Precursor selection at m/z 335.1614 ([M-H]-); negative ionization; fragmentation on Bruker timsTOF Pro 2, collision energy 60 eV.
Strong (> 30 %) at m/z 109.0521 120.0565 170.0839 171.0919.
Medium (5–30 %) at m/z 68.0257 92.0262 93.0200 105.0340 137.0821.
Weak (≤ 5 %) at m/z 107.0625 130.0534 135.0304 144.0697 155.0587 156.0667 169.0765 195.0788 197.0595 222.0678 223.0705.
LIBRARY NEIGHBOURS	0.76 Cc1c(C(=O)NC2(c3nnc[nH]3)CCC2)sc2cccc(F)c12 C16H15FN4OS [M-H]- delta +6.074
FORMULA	C18H20N6O
FRAGMENTS	170.0839 C11H10N2-; 120.0565 C6H6N3-; 109.0521 C4H5N4-
GROUPS	amide; pyridine; imidazole
SMILES	Cc1c(C(=O)NC2(c3nnc[nH]3)CCC2)ccc2cnc(C3CC3)n12
